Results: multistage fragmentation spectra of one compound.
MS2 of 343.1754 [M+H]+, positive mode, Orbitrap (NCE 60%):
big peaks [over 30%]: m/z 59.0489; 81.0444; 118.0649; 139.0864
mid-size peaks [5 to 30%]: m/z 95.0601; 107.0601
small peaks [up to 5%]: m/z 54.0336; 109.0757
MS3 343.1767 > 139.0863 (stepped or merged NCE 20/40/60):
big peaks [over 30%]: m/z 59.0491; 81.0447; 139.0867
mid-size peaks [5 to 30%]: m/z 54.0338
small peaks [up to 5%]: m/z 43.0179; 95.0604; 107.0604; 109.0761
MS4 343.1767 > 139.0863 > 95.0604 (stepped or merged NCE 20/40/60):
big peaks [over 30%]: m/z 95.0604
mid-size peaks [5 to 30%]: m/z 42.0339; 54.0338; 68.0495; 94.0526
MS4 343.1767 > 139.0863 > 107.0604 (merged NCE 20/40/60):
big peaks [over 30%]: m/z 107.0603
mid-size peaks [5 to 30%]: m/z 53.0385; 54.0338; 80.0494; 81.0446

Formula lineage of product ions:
C18H23N4O3+ -(C11H12N2O2)-> C7H11N2O+ -(C2H4O)-> C5H7N2+
C18H23N4O3+ -(C11H12N2O2)-> C7H11N2O+ -(CH4O)-> C6H7N2+
FORMULA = C18H22N4O3
SMILES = COCCn1cc(CNC(=O)C2Cc3ccccc3N2C(C)=O)cn1
